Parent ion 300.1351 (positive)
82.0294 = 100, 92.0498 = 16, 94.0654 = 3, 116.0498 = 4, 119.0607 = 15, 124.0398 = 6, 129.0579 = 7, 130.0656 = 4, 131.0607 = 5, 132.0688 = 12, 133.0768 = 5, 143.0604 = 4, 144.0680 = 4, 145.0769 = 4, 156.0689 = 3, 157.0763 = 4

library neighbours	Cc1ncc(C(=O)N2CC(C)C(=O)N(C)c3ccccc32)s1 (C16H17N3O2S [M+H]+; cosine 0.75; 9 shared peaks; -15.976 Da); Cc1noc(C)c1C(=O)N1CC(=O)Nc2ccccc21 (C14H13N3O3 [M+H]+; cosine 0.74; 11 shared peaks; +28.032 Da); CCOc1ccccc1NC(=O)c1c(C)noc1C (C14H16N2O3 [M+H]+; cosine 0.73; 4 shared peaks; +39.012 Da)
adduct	[M+H]+
neutral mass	299.1270
candidate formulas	C16H17N3O3 (+2.8 ppm), C12H21F3NO2P (+5.4 ppm), C10H18N7O2P (+6.2 ppm); 30 CHNOPSFCl formulas within 10 ppm
formula	C16H17N3O3
fragments	133.0768 C8H9N2+; 132.0688 C8H8N2+; 131.0607 C8H7N2+; 129.0579 C9H7N+; 124.0398 C6H6NO2+; 119.0607 C7H7N2+; 92.0498 C6H6N+; 82.0294 C4H4NO+
smiles	Cc1noc(C)c1C(=O)N1CC(C)C(=O)Nc2ccccc21
instrument	Bruker timsTOF Pro 2
collision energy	60 eV
ccs	168.6
